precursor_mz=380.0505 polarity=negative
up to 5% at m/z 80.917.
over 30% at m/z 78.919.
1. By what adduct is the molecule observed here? [M-H]-
2. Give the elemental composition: C17H20BrNO4
3. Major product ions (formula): 78.919 Br-
4. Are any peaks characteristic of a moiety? 78.919 = bromide
5. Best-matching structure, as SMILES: O=C(O)CN(C(=O)C1CC1c1cccc(Br)c1)C1CCOCC1
6. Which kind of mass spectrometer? Bruker timsTOF Pro 2
7. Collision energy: 60 eV
8. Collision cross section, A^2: 186.8
